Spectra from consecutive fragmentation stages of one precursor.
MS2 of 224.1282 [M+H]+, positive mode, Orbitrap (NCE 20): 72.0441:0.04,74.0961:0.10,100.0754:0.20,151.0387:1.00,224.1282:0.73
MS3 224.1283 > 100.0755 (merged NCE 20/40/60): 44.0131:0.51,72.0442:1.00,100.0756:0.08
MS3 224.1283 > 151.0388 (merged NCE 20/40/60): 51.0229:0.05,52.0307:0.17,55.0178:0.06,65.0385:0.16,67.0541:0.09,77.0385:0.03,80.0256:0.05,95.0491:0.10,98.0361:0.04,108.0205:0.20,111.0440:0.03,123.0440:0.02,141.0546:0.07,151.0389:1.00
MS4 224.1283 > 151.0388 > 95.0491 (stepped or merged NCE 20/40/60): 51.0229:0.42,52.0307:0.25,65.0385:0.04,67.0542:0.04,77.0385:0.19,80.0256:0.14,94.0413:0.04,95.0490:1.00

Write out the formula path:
C12H18NO3+ -(C7H8O2)-> C5H10NO+
C12H18NO3+ -(C4H11N)-> C8H7O3+ -(C2O2)-> C6H7O+
Formula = C12H17NO3
Smiles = CCN(CC)C(=O)c1ccc(O)c(OC)c1
Name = Ethamivan
